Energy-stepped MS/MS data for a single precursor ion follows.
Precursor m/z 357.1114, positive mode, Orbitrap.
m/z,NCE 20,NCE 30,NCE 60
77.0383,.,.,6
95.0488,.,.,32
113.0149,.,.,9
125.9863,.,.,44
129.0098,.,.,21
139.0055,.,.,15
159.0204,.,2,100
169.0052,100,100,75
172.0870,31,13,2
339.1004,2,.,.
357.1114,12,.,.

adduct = [M+H]+
fragments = 172.0870 C10H10N3+; 169.0052 C8H6ClO2+; 129.0098 C6H6ClO+
formula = C18H17ClN4O2
smiles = COc1cc(Cl)cc(C(=O)NCCc2cnn(-c3ccccc3)n2)c1
